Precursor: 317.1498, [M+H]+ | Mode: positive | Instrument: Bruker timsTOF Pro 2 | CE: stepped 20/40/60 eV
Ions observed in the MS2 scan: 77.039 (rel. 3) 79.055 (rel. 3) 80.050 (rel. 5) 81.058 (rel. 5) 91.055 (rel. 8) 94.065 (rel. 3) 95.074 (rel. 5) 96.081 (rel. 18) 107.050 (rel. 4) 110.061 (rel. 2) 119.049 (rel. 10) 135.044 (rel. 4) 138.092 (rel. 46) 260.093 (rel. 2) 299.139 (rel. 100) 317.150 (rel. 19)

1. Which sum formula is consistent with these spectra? C17H20N2O4
2. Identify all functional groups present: carboxylic acid, amide, benzene ring
3. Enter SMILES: CCC(NC(=O)Cc1ccc(C(=O)O)cc1)c1c(C)noc1C
4. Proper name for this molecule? 4-({[1-(3,5-dimethyl-1,2-oxazol-4-yl)propyl]carbamoyl}methyl)benzoic acid
